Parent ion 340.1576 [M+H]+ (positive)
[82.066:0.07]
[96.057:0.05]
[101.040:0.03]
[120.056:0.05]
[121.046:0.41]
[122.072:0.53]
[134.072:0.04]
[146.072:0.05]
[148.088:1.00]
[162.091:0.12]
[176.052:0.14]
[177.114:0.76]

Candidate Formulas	C18H18FN5O (+2.3 ppm), C13H24F2N3O3P (-5.9 ppm), C15H28ClFNO2P (-8.0 ppm); 41 CHNOPSFCl formulas within 10 ppm
Formula	C18H18FN5O
Smiles	Fc1cccc(-c2cnc(CN3CCN(c4ncccn4)CC3)o2)c1
Instrument	Bruker timsTOF Pro 2
Collision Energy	40 eV
Ccs	186.8
